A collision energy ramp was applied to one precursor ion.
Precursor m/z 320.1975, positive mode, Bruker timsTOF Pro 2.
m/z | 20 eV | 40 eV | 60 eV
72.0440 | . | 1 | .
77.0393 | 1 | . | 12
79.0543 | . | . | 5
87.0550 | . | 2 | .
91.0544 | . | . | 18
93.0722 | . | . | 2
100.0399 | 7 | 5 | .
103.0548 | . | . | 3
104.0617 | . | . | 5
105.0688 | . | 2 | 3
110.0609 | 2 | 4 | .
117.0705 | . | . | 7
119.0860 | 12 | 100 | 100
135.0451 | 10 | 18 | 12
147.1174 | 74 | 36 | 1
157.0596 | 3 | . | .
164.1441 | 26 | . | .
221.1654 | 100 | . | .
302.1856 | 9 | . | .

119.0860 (C9H11+) becomes the base peak at high energy, while 221.1654 (C13H21N2O+) holds that role at low energy.
- What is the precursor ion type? [M+H]+
- Note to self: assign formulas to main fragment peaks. 221.1654 C13H21N2O+, 164.1441 C11H18N+, 147.1174 C11H15+, 119.0860 C9H11+, 91.0544 C7H7+, 77.0393 C6H5+
- Provide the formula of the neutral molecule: C17H25N3O3
- Proposed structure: c1cc(C)cc(C)c1CC(C)NC(=O)CNC(=O)CNC(C)=O
